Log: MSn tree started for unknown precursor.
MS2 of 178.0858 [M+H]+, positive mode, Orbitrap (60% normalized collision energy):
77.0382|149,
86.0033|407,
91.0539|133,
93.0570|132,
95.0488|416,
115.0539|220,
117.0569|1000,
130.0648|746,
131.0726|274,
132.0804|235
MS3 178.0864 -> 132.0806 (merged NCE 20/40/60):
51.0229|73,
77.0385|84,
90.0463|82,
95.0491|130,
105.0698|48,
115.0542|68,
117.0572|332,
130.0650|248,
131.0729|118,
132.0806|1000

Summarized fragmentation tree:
C10H12NO2+ -(CH2O2)-> C9H10N+
Which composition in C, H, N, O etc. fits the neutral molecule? C10H11NO2
Top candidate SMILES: O=C(O)C1(Nc2ccccc2)CC1
